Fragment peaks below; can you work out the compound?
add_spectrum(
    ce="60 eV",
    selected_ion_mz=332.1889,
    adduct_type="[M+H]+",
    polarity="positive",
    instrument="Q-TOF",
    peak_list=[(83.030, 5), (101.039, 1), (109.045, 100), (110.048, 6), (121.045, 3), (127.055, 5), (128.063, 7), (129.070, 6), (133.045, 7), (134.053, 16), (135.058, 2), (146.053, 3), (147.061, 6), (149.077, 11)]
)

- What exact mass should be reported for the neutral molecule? 331.1808
- Can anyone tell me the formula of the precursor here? C17H23FN5O+
- Annotate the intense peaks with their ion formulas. 149.077 C10H10F+; 134.053 C9H7F+; 133.045 C9H6F+; 129.070 C10H9+; 109.045 C7H6F+
- m/z 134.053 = C9H7F+
- What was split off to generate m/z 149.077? C7H13N5O
- Give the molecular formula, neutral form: C17H22FN5O
- Structure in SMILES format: C(c1ccc(F)cc1)(C1CC1)N(C)C(=O)Cn1nnnc1C(C)C
